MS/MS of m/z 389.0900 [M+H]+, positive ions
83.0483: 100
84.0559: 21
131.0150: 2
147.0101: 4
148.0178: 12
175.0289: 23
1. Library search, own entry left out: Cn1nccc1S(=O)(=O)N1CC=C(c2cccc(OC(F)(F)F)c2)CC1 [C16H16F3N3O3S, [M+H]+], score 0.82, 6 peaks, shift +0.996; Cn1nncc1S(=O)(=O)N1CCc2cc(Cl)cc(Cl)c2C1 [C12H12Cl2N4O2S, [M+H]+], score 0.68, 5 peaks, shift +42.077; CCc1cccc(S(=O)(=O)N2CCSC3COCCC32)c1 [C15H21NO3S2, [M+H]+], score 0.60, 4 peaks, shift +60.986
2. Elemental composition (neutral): C15H15F3N4O3S
3. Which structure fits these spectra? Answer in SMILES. Cn1nncc1S(=O)(=O)N1CC=C(c2cccc(OC(F)(F)F)c2)CC1
4. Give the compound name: 1-[(1-methyl-1H-1,2,3-triazol-5-yl)sulfonyl]-4-[3-(trifluoromethoxy)phenyl]-1,2,3,6-tetrahydropyridine
5. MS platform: Bruker timsTOF Pro 2
6. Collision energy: 60 eV
7. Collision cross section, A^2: 182.5
